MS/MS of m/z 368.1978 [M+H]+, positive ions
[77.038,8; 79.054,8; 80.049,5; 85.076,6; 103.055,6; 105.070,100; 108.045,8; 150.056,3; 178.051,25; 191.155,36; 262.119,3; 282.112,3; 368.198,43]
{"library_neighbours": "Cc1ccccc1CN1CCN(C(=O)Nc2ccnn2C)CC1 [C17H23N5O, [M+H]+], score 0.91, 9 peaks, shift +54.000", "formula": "C21H25N3O3", "fragments": "191.155 C12H19N2+; 178.051 C9H8NO3+; 108.045 C6H6NO+; 105.070 C8H9+; 79.054 C6H7+", "diagnostic_ions": "77.038 = phenyl", "smiles": "CC(=O)Nc1ccc(O)c(C(=O)N2CCN(Cc3cccc(C)c3)CC2)c1", "instrument": "Bruker timsTOF Pro 2", "collision_energy": "stepped 20/40/60 eV", "ccs": "194.7"}
